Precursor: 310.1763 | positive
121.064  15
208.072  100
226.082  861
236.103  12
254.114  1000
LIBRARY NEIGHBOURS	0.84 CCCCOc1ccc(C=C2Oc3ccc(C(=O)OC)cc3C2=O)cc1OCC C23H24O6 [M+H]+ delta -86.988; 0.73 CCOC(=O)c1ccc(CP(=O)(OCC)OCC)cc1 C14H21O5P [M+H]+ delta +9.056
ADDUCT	[M+H]+
NEUTRAL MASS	309.1689
CANDIDATE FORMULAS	C15H23N3O4 (+0.5 ppm), C15H29ClFNS (-1.0 ppm), C16H19N7 (-3.8 ppm), C18H22F3N (-4.6 ppm); 11 CHNOPSFCl formulas within 5 ppm
FORMULA	C15H23N3O4
PRECURSOR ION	C15H24N3O4+
FRAGMENTS	254.114 C11H16N3O4+, 226.082 C9H12N3O4+, 208.072 C9H10N3O3+
SMILES	C(=O)(OCC)c1nn(C)c2c1CN(C(=O)OC(C)(C)C)CC2
INSTRUMENT	Orbitrap ID-X
COLLISION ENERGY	15% (normalized)
